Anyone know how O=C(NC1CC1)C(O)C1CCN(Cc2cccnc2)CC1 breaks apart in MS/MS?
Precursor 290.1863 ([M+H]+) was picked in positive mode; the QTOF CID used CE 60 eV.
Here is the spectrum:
s (30-100%): 82.066 [C5H8N+],92.050 [C6H6N+],94.065 [C6H8N+]. m (5-30%): 65.039 [C5H5+],80.050 [C5H6N+]. w (0-5%): 67.055 [C5H7+],77.039 [C6H5+],112.076 [C6H10NO+].
